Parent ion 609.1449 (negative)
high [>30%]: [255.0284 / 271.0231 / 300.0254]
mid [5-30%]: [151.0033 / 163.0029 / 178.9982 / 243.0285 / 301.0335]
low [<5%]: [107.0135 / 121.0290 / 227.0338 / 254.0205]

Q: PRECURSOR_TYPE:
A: [M-H]-
Q: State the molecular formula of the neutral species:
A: C27H30O16
Q: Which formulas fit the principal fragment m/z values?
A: 301.0335 C15H9O7-, 300.0254 C15H8O7-, 271.0231 C14H7O6-, 255.0284 C14H7O5-, 254.0205 C14H6O5-, 163.0029 C8H3O4-, 151.0033 C7H3O4-, 121.0290 C7H5O2-
Q: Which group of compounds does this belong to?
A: Flavonoid glycosides
Q: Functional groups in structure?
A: phenol; alcohol; glycoside; benzene ring
Q: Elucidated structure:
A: c1(O)cc(O)cc2oc(-c3ccc(O)c(O)c3)c(OC3OC(COC4OC(C)C(O)C(O)C4O)C(O)C(O)C3O)c(=O)c12
Q: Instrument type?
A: Orbitrap ID-X
Q: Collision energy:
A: 60% (normalized)
